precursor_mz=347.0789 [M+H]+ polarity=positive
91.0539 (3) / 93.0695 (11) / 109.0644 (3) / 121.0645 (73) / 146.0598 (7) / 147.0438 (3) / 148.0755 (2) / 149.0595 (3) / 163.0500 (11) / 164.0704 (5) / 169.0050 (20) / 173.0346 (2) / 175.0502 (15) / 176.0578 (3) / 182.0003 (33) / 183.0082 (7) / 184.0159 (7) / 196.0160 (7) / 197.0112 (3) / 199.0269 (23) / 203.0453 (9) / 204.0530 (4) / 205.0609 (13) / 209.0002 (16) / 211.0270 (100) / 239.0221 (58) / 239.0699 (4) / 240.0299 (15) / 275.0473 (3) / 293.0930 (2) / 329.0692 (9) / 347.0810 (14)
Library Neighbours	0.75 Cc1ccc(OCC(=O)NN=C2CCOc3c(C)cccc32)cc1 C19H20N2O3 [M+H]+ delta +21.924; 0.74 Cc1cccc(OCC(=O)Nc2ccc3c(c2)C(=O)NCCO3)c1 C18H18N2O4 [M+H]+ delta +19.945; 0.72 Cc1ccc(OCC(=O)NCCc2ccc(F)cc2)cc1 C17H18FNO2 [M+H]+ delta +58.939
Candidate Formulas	C17H15ClN2O4 (-1.2 ppm), C11H16ClN6O3P (+1.8 ppm), C17H21Cl2FS (-2.5 ppm), C14H16ClFN2O5 (-4.5 ppm); 51 CHNOPSFCl formulas within 5 ppm
Formula	C17H15ClN2O4
Precursor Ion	C17H16ClN2O4+
Fragments	239.0221 C10H8ClN2O3+; 211.0270 C9H8ClN2O2+; 205.0609 C10H9N2O3+; 199.0269 C8H8ClN2O2+; 182.0003 C8H5ClNO2+; 175.0502 C9H7N2O2+; 121.0645 C8H9O+; 93.0695 C7H9+
Smiles	Cc1ccc(OCC(=O)NN=Cc2cc3c(cc2Cl)OCO3)cc1
Name	N'-[(6-chloro-1,3-benzodioxol-5-yl)methylene]-2-(4-methylphenoxy)acetohydrazide
Instrument	Orbitrap ID-X
Collision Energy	30% (normalized)
